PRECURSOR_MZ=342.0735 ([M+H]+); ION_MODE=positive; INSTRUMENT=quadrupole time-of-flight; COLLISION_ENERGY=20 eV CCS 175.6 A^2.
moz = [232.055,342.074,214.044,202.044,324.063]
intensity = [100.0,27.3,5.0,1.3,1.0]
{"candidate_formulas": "C17H15N3OS2 (+1.7 ppm), C9H19F3NO5PS (-3.3 ppm), C10H12FN9S2 (+6.2 ppm), C12H15F3NO5P (+6.5 ppm); 96 CHNOPSFCl formulas within 10 ppm", "formula": "C17H15N3OS2", "smiles": "O=C(Nc1ccccc1N1CCc2sccc2C1)c1cscn1"}
